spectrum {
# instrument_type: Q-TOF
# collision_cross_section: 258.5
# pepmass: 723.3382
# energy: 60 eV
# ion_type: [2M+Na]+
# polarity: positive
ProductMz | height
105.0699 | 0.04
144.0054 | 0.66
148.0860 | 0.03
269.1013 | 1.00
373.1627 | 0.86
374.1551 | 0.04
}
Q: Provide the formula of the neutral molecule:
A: C20H22N4O2
Q: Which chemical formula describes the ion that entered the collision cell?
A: C40H44N8NaO4+
Q: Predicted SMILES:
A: CC(Oc1ccc(C(=O)NCCCn2cccn2)cn1)c1ccccc1
Q: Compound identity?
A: 6-(1-phenylethoxy)-N-[3-(1H-pyrazol-1-yl)propyl]pyridine-3-carboxamide
